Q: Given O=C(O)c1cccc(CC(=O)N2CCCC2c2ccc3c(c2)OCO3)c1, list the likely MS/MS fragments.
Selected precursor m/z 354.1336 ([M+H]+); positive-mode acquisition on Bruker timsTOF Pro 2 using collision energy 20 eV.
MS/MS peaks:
70.0658 0.10 <C4H8N+> / 117.0705 0.10 <C9H9+> / 145.0654 0.09 <C10H9O+> / 175.0759 1.00 <C11H11O2+> / 192.1029 0.17 <C11H14NO2+> / 232.0973 0.22 <C13H14NO3+> / 336.1243 0.13 <C20H18NO4+> / 354.1348 0.96 <C20H20NO5+>
